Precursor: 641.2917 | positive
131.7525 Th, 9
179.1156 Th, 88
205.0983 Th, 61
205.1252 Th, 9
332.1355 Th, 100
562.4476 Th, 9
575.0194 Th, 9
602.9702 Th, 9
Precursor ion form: [2M+Na]+
Formula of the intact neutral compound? C15H23N3O2S
Assign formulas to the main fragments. 179.1156 C8H16N2NaO+
Report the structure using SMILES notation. CN(CC(=O)NC(=O)NCCc1cccs1)C1CCCC1
Any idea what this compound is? 1-{2-[cyclopentyl(methyl)amino]acetyl}-3-[2-(thiophen-2-yl)ethyl]urea
Instrument: Bruker timsTOF Pro 2
CE: 40 eV
Collision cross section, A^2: 265.1
